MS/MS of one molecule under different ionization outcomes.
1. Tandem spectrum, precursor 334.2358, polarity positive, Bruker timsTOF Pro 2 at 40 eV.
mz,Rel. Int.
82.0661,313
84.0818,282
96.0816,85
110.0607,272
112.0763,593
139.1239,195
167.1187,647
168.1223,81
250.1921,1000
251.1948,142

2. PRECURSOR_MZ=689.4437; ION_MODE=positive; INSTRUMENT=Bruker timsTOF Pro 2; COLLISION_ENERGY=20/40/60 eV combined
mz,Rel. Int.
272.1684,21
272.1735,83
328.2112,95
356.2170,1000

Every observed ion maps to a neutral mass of 333.2285 from 334.2358 as [M+H]+; 333.2272 from 689.4437 as [2M+Na]+.
- Molecular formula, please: C16H27N7O
- Main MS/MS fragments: from the [M+H]+ precursor, 250.1921 C14H24N3O+; 167.1187 C9H15N2O+; 112.0763 C6H10NO+; 84.0818 C5H10N+; 82.0661 C5H8N+
- Report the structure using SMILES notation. CN1CCC(C(=O)N2CCC3(CCN(Cc4nnn(C)n4)C3)C2)C1
